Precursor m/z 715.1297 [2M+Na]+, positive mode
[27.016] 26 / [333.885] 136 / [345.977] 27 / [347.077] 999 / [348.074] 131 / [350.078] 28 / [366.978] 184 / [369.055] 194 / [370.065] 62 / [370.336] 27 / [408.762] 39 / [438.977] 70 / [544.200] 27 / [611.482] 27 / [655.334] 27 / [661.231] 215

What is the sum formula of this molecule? C16H12F2N4OS. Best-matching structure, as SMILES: n1ccncc1-c1nc(C(=O)N(C)Cc2ccc(F)c(F)c2)cs1. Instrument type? Bruker timsTOF Pro 2. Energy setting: stepped 20/40/60 eV. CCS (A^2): 232.8.
